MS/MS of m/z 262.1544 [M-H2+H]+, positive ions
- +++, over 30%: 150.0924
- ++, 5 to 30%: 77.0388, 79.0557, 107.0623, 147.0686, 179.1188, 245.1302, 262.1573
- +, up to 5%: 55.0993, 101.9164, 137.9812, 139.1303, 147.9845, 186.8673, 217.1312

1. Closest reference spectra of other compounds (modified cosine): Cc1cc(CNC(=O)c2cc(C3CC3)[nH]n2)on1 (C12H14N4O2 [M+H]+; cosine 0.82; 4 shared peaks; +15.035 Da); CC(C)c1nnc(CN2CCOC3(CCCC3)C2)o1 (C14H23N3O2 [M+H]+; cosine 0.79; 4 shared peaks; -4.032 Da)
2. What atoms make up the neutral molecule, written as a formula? C14H21N3O2
3. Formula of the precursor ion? C14H20N3O2+
4. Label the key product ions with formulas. 179.1188 C10H15N2O+; 150.0924 C9H12NO+; 147.0686 C9H9NO+
5. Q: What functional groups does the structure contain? amide, methoxy, tertiary amine, pyridine, pyrrolidine
6. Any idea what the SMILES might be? COc1nc(CN2CCC(C(N)=O)C2)c(C)cc1C
7. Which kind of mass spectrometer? Bruker timsTOF Pro 2
8. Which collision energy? 20/40/60 eV combined
